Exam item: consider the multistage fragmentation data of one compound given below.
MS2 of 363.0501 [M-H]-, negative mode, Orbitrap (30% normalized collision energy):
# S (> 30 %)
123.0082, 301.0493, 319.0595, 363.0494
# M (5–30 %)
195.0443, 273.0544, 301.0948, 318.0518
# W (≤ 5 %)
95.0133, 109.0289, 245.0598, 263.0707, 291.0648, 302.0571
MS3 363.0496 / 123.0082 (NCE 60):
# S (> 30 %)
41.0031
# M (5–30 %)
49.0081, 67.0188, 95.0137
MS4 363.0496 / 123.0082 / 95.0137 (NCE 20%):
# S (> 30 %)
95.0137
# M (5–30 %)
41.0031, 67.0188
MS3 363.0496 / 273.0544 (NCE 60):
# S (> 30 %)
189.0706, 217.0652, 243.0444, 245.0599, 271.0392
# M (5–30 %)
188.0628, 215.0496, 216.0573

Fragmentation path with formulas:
C20H11O7-, minus C14H8O4 gives C6H3O3-, minus CO gives C5H3O2-
C20H11O7-, minus C2H2O4 gives C18H9O3-
FORMULA: C20H12O7
NAME: Gallein
SMILES: O=C1OC2(c3ccccc31)c1ccc(O)c(O)c1Oc1c2ccc(O)c1O
